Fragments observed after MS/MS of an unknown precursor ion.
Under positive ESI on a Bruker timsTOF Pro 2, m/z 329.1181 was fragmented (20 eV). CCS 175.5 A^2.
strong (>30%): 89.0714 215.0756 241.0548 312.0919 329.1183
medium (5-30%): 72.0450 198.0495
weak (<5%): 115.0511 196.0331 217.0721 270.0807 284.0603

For [M+H]+ the neutral molecule weighs 329.1181 - 1.0073 = 328.1108.
Taking C14H18ClFN4O2 from the 65 candidates at 10 ppm (+1.8 ppm error, RDBE 7).
Proposed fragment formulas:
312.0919 C14H16ClFN3O2+, loss of ammonia (H3N)
241.0548 C11H11ClFN2O+, loss of C3H8N2O
215.0756 C10H13ClFN2+, loss of C4H6N2O2
198.0495 C10H10ClFN+, loss of C4H9N3O2
89.0714 C3H9N2O+, loss of C11H10ClFN2O
Assign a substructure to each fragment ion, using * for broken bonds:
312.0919 *C(=O)CCNC(=O)NC1CCN(c2ccc(F)c(Cl)c2)C1
241.0548 *C(=O)NC1CCN(c2ccc(F)c(Cl)c2)C1
215.0756 *NC1CCN(c2ccc(F)c(Cl)c2)C1
198.0495 *C1CCN(c2ccc(F)c(Cl)c2)C1
The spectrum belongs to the C14H18ClFN4O2 compound NC(=O)CCNC(=O)NC1CCN(c2ccc(F)c(Cl)c2)C1.
